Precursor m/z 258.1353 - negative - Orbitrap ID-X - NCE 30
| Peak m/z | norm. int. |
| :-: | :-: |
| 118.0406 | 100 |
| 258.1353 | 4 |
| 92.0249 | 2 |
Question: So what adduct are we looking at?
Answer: [M-H]-
Question: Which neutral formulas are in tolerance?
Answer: C13H25NS2 (-1.0 ppm), C8H17F4N5 (+2.2 ppm), C12H21NO5 (+2.3 ppm), C13H17N5O (-2.8 ppm)
Question: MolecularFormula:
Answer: C13H17N5O
Question: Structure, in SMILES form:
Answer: c1cn2cc(C(=O)NC3CCCNC3C)cnc2n1
